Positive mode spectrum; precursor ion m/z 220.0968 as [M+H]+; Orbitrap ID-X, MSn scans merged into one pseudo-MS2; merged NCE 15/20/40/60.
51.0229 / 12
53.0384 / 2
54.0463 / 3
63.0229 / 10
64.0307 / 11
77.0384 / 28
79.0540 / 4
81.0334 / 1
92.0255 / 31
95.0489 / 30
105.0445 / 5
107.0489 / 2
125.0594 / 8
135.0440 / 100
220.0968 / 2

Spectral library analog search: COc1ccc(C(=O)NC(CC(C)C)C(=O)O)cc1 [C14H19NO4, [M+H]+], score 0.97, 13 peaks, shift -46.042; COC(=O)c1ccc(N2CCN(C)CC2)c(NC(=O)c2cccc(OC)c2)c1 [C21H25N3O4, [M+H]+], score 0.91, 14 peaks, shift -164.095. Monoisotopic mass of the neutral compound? 219.0895. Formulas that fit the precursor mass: C12H13NO3 (-0.1 ppm), C10H15F2NS (+0.9 ppm), C7H14ClN5O (+3.8 ppm), C6H14N5O2P (+4.6 ppm). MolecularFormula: C12H13NO3. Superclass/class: Benzene and substituted derivatives / Benzoic acids and derivatives. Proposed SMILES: c1(C(=O)N2CCCC2=O)ccc(OC)cc1. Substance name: aniracetam.
